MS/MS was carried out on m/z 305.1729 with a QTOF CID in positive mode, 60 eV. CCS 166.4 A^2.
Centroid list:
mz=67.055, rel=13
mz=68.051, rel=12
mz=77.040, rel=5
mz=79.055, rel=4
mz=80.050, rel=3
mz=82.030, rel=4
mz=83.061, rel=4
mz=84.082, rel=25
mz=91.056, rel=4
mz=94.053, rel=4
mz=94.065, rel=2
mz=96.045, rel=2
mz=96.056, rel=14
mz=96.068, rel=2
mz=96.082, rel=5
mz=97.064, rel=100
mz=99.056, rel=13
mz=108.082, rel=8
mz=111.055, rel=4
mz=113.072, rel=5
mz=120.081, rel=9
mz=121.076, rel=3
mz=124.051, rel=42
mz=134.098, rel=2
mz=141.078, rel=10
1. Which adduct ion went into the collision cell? [M+H]+
2. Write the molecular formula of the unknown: C14H20N6O2
3. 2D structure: Cn1cc(OC2CCCC2NC(=O)Cc2cnnn2C)cn1
4. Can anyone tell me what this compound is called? 2-(1-methyl-1H-1,2,3-triazol-5-yl)-N-[(1S,2R)-2-[(1-methyl-1H-pyrazol-4-yl)oxy]cyclopentyl]acetamide
